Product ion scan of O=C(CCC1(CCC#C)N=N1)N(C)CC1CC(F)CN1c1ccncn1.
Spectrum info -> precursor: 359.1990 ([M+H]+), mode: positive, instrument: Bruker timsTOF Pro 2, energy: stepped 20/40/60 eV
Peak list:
77.0389|22 <C6H5+>
82.0655|15 <C5H8N+>
96.0815|52 <C6H10N+>
160.0877|92
180.0937|100 <C9H11FN3+>
211.1358|33 <C10H16FN4+>
311.1866|16 <C18H23N4O+>
331.1934|87 <C18H24FN4O+>
